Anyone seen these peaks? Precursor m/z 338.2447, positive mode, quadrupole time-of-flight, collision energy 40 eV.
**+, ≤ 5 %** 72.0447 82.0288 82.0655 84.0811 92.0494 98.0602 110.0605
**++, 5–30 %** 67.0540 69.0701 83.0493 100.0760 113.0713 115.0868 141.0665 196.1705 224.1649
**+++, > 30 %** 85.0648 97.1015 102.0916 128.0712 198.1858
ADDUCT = [M+H]+
FORMULA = C18H31N3O3
SMILES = CC1CCC(N(CC2CCCO2)C(=O)NC2CCN(C)C2=O)CC1
NAME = 3-(1-methyl-2-oxopyrrolidin-3-yl)-1-(4-methylcyclohexyl)-1-[(oxolan-2-yl)methyl]urea
